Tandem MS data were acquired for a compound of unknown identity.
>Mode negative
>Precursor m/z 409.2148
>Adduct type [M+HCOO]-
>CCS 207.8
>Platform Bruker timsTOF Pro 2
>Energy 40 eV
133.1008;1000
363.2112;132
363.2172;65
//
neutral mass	364.2151
precursor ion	C24H29N2O4-
fragments	363.2112 C23H27N2O2-, 133.1008 C10H13-
neutral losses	CH2O2 (formic acid from the adduct) to 363.2112
formula	C23H28N2O2
rdbe	11
groups	amide, benzene ring, piperidine
smiles	CCCC(C(=O)NC1CCN(C(=O)c2ccccc2)CC1)c1ccccc1
